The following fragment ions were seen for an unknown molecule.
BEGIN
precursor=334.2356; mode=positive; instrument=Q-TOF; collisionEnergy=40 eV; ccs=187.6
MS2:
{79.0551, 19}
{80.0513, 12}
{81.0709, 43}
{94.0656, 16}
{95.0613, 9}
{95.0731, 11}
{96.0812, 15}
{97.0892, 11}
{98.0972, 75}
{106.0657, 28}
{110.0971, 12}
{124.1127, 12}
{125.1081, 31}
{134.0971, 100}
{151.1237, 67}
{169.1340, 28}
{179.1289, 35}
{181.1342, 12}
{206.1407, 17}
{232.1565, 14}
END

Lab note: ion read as [M+H]+, so M = 334.2356 - 1.0073 = 333.2283 Da.
Q: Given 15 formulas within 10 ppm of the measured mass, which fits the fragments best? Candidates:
C13H28FN7O2 -1.6 ppm, 58%
C16H27N7O +1.8 ppm, 84%
C16H32FN3OS +9.9 ppm, 58%
Looks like C16H27N7O is the answer: fragments fit, +1.8 ppm, RDBE 7.
How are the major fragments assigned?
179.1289 C9H15N4+, loss of C7H13N3O
110.0971 C7H12N+, loss of C9H16N6O
98.0972 C6H12N+, loss of C10H16N6O
96.0812 C6H10N+, loss of C10H18N6O
94.0656 C6H8N+, loss of C10H20N6O
81.0709 C6H9+, loss of C10H19N7O
79.0551 C6H7+, loss of C10H21N7O
Q: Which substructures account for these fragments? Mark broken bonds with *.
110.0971 *CNC1CCCCC1*
98.0972 *NC1CCCCC1*
96.0812 *NC1CCCCC1*
94.0656 *NC1CCCCC1*
In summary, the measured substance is CC(C)(C)n1cc(CNC2CCCCC2n2cc(CO)nn2)nn1, of composition C16H27N7O.
